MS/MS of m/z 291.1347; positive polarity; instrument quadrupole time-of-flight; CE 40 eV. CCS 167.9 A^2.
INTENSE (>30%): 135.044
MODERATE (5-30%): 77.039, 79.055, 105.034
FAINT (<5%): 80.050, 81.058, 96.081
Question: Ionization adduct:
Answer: [M+H]+
Question: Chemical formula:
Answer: C15H18N2O4
Question: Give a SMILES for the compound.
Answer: c12c(CNC(=O)N3CC(O)(C4CC4)C3)cccc1OCO2
Question: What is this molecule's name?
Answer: N-[(1,3-dioxaindan-4-yl)methyl]-3-cyclopropyl-3-hydroxyazetidine-1-carboxamide
